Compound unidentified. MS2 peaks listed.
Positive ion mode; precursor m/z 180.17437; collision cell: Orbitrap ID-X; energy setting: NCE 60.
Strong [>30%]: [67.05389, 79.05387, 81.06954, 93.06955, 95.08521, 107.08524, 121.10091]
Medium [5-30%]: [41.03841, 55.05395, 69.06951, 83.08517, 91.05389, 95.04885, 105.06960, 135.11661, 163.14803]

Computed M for [M+H]+: 180.17437 - 1.0073 = 179.1671
Which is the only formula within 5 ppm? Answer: C12H21N (-1.7 ppm, RDBE 3).
Annotated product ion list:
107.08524 C8H11+, loss of C4H11N
93.06955 C7H9+, loss of C5H13N
81.06954 C6H9+, loss of C6H13N
79.05387 C6H7+, loss of C6H15N
67.05389 C5H7+, loss of C7H15N
The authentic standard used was rimantadine, C12H21N, SMILES CC(N)C12CC3CC(CC(C3)C1)C2.
Chemical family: Organic nitrogen compounds > Organonitrogen compounds > Amines
